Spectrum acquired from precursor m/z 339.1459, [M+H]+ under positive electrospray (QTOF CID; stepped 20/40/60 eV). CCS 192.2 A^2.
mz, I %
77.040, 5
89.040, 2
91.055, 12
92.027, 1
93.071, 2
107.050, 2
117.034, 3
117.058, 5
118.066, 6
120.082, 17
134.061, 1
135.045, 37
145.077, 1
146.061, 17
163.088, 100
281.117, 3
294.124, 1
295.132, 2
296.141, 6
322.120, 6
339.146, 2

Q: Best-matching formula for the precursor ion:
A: C18H19N4O3+
Q: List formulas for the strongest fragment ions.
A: 163.088 C9H11N2O+, 146.061 C9H8NO+, 120.082 C8H10N+
Q: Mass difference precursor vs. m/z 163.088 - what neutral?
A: C9H8N2O2
Q: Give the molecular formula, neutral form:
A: C18H18N4O3
Q: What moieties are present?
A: amide, methoxy, aniline nitrogen, benzene ring
Q: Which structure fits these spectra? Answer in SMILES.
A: COc1ccc(-c2nc(CNc3ccc(C(N)=O)c(C)c3)no2)cc1
Q: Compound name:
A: 4-({[5-(4-methoxyphenyl)-1,2,4-oxadiazol-3-yl]methyl}amino)-2-methylbenzamide
